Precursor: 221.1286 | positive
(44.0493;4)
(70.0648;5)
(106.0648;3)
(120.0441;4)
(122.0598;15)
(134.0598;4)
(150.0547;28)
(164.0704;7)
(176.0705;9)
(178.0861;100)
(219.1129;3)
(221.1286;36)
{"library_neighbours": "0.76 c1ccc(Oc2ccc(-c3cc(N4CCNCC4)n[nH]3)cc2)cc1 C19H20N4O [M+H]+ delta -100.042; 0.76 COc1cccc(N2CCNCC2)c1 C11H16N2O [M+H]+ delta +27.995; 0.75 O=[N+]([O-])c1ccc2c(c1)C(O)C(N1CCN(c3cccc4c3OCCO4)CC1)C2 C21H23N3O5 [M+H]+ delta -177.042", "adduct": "[M+H]+", "formula": "C12H16N2O2", "rdbe": "6", "smiles": "c1cc2c(c(N3CCNCC3)c1)OCCO2", "name": "Eltoprazine", "instrument": "Orbitrap ID-X", "collision_energy": "NCE 45%"}
